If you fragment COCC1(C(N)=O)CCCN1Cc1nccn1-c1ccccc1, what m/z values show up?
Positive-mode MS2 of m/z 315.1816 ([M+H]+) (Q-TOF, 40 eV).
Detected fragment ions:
# ProductMz  rel_int  Ion
157.0768  100  C10H9N2+
114.0918  46  C6H12NO+
130.0657  13
156.0689  8  C10H8N2+
103.0547  4
82.0650  3  C5H8N+
